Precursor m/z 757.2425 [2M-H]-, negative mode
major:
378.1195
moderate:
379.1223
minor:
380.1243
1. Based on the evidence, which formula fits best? C17H16F3N5O2
2. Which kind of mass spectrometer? Bruker timsTOF Pro 2
3. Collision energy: 20 eV
4. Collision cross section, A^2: 269.2
